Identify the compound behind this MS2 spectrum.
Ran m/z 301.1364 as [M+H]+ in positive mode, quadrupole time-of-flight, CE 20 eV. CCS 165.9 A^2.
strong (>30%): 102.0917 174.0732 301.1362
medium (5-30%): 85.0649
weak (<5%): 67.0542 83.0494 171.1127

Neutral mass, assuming [M+H]+: 301.1364 - 1.0073 = 300.1291 Da.
Taking C14H18F2N2O3 from the 35 candidates at 10 ppm (+1.9 ppm error, RDBE 6).
Product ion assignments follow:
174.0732 C8H10F2NO+, loss of C6H9NO2
102.0917 C5H12NO+, loss of C9H7F2NO2
85.0649 C5H9O+, loss of C9H10F2N2O2
83.0494 C5H7O+, loss of C9H12F2N2O2
Pieces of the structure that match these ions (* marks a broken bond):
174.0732 *NCCOc1ccc(F)cc1F
102.0917 *NCC1CCOC1
85.0649 *CC1CCOC1
83.0494 *CC1CCOC1
The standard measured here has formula C14H18F2N2O3 and structure C(COc1ccc(F)cc1F)NC(=O)NCC1CCOC1.
